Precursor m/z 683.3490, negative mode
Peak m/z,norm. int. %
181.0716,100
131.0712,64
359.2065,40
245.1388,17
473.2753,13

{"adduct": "[M+HCOO]-", "formula": "C30H54O14", "fragments": "359.2065 C18H31O7-, 181.0716 C6H13O6-, 131.0712 C6H11O3-", "class": "Organic acids and derivatives > Peptidomimetics > Depsipeptides", "smiles": "CCC(C)C(O)C(=O)OC(C(=O)OC(C(=O)OC(C(=O)OCC(O)C(O)C(O)C(O)CO)C(C)CC)C(C)CC)C(C)CC", "instrument": "Orbitrap ID-X", "collision_energy": "NCE 20"}
